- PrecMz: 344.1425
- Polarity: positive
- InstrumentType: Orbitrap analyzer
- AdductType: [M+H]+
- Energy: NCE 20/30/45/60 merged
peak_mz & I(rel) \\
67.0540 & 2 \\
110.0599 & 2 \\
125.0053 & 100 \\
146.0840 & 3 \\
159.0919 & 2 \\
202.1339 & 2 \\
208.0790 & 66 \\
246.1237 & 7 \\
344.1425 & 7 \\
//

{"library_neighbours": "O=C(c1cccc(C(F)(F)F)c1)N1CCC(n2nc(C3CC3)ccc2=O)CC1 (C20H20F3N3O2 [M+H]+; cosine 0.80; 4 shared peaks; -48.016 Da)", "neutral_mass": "343.1354", "formula": "C18H21N3O2S", "fragments": "246.1237 C13H16N3O2+, 208.0790 C11H14NOS+, 146.0840 C9H10N2+, 125.0053 C6H5OS+", "smiles": "s1cc(C)cc1C(=O)N1CCC(COc2ccc(C3CC3)nn2)C1"}
